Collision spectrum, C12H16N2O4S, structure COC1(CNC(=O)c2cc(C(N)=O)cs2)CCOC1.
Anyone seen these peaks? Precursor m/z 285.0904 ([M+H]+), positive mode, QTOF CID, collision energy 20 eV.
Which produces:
82.0651:4 83.0493:100 153.9963:27 183.0227:3 253.0647:32 285.0887:5
